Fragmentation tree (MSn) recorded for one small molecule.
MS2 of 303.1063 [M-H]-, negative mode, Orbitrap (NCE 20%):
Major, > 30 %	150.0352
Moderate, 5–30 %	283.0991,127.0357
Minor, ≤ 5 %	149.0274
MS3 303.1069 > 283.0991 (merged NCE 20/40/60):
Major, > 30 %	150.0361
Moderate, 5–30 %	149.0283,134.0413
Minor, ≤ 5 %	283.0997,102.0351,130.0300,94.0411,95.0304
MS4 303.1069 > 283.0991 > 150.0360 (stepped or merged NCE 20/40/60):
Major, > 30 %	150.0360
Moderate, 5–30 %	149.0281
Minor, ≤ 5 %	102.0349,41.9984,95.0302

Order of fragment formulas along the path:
C15H13F2N4O- -(FH)-> C15H12FN4O- -(C7H7N3)-> C8H5FNO-
FORMULA: C15H14F2N4O
SMILES: O=C(Cc1ccc(F)cc1F)NC1CN(c2cnccn2)C1
